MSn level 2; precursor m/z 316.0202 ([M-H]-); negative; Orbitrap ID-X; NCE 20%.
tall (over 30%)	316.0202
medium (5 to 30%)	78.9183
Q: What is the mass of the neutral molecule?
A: 317.0276
Q: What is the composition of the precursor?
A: C13H11BrN5-
Q: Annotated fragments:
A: 78.9183 Br-
Q: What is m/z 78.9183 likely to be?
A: Br-
Q: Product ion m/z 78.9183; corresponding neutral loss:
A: C13H11N5
Q: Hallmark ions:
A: 78.9183 = bromide
Q: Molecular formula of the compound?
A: C13H12BrN5
Q: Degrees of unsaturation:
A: 10
Q: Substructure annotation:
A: benzene ring; pyrazole; pyrimidine; aryl bromide
Q: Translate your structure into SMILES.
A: Brc1cccc(CNc2ncnc3c2cnn3C)c1
